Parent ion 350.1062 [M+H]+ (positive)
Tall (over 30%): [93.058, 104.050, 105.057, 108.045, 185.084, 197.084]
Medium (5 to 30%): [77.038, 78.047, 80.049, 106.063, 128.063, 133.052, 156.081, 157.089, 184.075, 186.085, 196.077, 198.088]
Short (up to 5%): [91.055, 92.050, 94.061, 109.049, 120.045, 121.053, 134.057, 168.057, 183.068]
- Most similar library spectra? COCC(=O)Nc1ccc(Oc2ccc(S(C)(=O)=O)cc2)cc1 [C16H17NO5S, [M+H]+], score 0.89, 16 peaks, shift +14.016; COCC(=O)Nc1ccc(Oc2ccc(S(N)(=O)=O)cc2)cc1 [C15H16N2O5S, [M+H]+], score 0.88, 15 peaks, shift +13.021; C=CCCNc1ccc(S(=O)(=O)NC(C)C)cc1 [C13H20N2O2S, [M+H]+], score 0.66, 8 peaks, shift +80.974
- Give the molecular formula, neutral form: C17H19NO5S
- The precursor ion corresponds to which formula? C17H20NO5S+
- What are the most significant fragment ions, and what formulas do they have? 196.077 C13H10NO+, 156.081 C11H10N+, 133.052 C8H7NO+, 108.045 C6H6NO+, 105.057 C7H7N+, 104.050 C7H6N+, 93.058 C6H7N+, 77.038 C6H5+
- Interpret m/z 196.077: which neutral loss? C4H10O4S
- Top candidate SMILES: CCOCC(=O)Nc1ccc(Oc2ccc(S(C)(=O)=O)cc2)cc1
- Which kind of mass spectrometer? Bruker timsTOF Pro 2
- Which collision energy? 60 eV
- Collision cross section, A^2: 196.5
